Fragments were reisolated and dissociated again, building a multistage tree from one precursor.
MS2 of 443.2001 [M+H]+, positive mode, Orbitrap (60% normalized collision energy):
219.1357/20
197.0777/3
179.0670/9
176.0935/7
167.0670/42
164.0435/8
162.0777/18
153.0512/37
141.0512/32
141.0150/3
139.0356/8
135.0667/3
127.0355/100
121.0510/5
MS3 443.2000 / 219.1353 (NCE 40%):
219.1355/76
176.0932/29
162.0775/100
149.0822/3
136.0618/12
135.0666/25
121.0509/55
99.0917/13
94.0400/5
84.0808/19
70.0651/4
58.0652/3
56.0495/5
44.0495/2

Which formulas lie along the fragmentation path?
C22H25F2N6O2+, minus C12H10F2O2 gives C10H15N6+
Formula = C22H24F2N6O2
Smiles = CC1CN(C(=O)C2(c3ccc(F)cc3F)CCOCC2)CCN1c1nccn2cnnc12
